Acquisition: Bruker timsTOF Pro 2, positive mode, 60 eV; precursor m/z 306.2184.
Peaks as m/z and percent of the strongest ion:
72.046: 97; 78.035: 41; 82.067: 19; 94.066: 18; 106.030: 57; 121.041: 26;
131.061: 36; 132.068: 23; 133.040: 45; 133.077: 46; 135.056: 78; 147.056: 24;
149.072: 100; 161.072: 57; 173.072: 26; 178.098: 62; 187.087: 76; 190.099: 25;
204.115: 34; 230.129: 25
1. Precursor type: [M+H]+
2. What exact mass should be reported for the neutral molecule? 305.2103
3. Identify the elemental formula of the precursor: C17H28N3O2+
4. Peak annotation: 149.072 C8H9N2O+; 135.056 C7H7N2O+; 72.046 C3H6NO+
5. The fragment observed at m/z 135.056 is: C7H7N2O+
6. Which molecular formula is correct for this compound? C17H27N3O2
7. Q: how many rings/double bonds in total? 6
8. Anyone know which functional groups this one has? amide, alcohol, aniline nitrogen, pyridine, piperidine
9. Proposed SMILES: CN(C)C(=O)c1ccc(N2CCC(C(C)(C)C)C(O)C2)nc1
